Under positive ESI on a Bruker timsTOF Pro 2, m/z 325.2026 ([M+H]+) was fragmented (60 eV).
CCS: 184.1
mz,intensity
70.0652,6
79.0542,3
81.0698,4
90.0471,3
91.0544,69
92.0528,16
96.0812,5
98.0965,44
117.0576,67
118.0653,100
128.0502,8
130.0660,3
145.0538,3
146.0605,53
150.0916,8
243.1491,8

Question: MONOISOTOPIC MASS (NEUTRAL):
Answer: 324.1950
Question: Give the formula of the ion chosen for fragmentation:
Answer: C19H25N4O+
Question: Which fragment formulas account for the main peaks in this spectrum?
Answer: 146.0605 C9H8NO+; 118.0653 C8H8N+; 117.0576 C8H7N+; 98.0965 C6H12N+; 91.0544 C7H7+
Question: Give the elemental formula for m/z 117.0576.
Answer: C8H7N+
Question: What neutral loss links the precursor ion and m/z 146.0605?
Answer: C10H17N3
Question: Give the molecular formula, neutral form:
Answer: C19H24N4O
Question: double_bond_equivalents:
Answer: 10
Question: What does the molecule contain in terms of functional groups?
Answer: amide, pyridine, piperidine, pyrazole
Question: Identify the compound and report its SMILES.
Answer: Cc1cnn(CC2CCCCN2C(=O)C2CC2c2cccnc2)c1
